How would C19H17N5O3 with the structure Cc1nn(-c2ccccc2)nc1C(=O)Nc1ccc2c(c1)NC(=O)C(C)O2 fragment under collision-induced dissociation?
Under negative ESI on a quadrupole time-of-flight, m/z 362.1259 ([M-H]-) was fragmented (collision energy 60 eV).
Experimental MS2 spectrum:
<peak mz="91.043" i="0.242"/> <C6H5N->, <peak mz="102.034" i="0.530"/> <C7H4N->, <peak mz="117.046" i="0.399"/> <C7H5N2->, <peak mz="131.061" i="0.372"/> <C8H7N2->, <peak mz="134.023" i="0.329"/> <C7H4NO2->, <peak mz="149.035" i="0.922"/> <C7H5N2O2->, <peak mz="158.074" i="0.174"/> <C9H8N3->, <peak mz="159.020" i="0.688"/> <C8H3N2O2->, <peak mz="175.015" i="0.470"/> <C8H3N2O3->, <peak mz="175.051" i="1.000"/> <C9H7N2O2->, <peak mz="185.035" i="0.159"/> <C10H5N2O2->, <peak mz="203.046" i="0.395"/> <C10H7N2O3->
